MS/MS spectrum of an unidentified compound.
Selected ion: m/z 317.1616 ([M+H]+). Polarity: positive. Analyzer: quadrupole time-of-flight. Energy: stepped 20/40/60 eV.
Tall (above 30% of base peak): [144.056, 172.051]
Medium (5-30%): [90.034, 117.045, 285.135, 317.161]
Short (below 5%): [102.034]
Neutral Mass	316.1535
Formula	C16H20N4O3
Rdbe	9
Smiles	COCC1CC(OC)CN1C(=O)c1ccc(-c2ncn[nH]2)cc1
